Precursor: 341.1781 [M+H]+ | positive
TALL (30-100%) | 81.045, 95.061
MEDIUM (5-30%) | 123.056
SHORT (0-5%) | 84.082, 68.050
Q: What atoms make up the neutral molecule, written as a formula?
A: C19H21FN4O
Q: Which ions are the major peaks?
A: 123.056 C6H7N2O+; 95.061 C5H7N2+; 81.045 C4H5N2+
Q: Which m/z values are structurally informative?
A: 84.082 = tetrahydropyridinium (piperidine type)
Q: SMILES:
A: O=C(CCc1c[nH]cn1)N1CCC(c2c[nH]c3cc(F)ccc23)CC1
Q: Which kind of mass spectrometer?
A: Bruker timsTOF Pro 2
Q: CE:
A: 60 eV
Q: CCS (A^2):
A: 191.4
